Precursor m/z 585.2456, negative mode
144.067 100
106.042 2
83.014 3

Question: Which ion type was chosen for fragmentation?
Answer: [2M-H]-
Question: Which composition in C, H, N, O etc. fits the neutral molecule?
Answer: C15H19NO5
Question: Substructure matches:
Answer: carboxylic acid, amide, methoxy, benzene ring, morpholine
Question: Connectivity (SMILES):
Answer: O(C)c1ccccc1CC(=O)N1CCOCC1CC(=O)O
Question: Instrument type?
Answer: Bruker timsTOF Pro 2
Question: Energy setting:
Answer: 60 eV
Question: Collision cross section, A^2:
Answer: 234.4
